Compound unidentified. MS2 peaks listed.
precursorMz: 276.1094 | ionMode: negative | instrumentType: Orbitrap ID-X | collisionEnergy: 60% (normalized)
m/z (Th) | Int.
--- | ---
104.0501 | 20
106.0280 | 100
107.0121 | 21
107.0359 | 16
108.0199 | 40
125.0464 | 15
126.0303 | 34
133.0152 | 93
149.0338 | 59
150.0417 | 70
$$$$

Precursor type [M-H]-; M(neutral) = 276.1094 + 1.0073 = 277.1167 Da.
Candidate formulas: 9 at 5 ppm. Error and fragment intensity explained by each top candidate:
C7H16ClN9O +0.2 ppm, 58%
C7H15F4N5O2 +1.8 ppm, 13%
C10H17F2N5S -2.2 ppm, 29%
C12H15N5O3 -2.9 ppm, 100%
C12H18ClF2N3 +3.4 ppm, 4%
Top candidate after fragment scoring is C12H15N5O3 at -2.9 ppm with RDBE 8.
Identify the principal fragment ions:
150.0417 C5H4N5O-, loss of C7H10O2
149.0338 C5H3N5O-, loss of C7H11O2
133.0152 C5HN4O-, loss of C7H13NO2
107.0359 C4H3N4-, loss of C8H11NO3
106.0280 C4H2N4-, loss of C8H12NO3
Based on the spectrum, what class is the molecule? Nucleosides, nucleotides, and analogues > Nucleoside and nucleotide analogues
The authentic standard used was Entecavir, C12H15N5O3, SMILES c1nc2c(=O)nc(N)[nH]c2n1C1CC(O)C(CO)C1=C.
